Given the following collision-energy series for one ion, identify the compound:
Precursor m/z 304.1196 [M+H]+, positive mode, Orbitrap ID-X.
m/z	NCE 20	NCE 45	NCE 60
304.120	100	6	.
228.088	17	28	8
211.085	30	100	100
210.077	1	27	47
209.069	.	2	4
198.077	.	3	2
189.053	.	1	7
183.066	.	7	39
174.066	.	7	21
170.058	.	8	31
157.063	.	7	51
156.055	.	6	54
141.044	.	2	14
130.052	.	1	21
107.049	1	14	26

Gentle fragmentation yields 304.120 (C17H14N5O+) as the main ion, while stronger fragmentation makes 211.085 (C11H9N5+) the main ion.
FRAGMENTS	228.088 C11H10N5O+; 211.085 C11H9N5+; 210.077 C11H8N5+; 107.049 C7H7O+
FORMULA	C17H13N5O
SMILES	c1ccc(OCc2nc3nccc(-c4cccnc4)n3n2)cc1
